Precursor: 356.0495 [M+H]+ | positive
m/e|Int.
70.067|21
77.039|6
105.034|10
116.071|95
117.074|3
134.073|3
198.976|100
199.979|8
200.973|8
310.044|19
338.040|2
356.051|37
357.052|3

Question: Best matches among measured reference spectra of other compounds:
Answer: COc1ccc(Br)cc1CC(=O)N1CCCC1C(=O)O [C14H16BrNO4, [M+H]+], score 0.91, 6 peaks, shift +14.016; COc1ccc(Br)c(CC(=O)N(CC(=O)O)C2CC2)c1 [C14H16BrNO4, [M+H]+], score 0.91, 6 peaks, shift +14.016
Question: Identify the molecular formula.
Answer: C15H18BrNO4
Question: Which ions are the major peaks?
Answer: 198.976 C8H8BrO+; 116.071 C5H10NO2+; 70.067 C4H8N+
Question: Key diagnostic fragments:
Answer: 77.039 = phenyl; 70.067 = pyrrolinium (proline/pyrrolidine immonium)
Question: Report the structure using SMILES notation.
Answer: COc1ccc(CCC(=O)N2CCCC2C(=O)O)cc1Br
Question: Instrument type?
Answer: Bruker timsTOF Pro 2
Question: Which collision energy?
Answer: 20/40/60 eV combined
Question: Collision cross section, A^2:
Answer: 168.6
